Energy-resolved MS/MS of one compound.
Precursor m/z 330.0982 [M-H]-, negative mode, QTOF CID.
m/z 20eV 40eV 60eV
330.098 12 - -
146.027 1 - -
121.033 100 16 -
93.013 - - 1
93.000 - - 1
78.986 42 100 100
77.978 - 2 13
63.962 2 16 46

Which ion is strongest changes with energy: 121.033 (C4H9O2S-) at the low end, 78.986 (CH3O2S-) at the high end.
Question: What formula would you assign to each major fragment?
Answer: 121.033 C4H9O2S-; 78.986 CH3O2S-; 77.978 CH2O2S-; 63.962 O2S-
Question: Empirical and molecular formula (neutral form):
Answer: C15H19F2NO3S
Question: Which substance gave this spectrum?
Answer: N-[cyclopropyl(2,5-difluorophenyl)methyl]-2-(propane-1-sulfonyl)acetamide
Question: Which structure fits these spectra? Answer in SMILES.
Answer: CCCS(=O)(=O)CC(=O)NC(c1cc(F)ccc1F)C1CC1
